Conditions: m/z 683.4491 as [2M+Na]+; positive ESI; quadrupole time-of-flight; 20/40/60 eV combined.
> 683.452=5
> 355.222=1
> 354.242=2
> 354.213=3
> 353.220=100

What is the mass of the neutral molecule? 330.2307
Molecular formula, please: C20H30N2O2
Which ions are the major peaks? 353.220 C20H30N2NaO2+
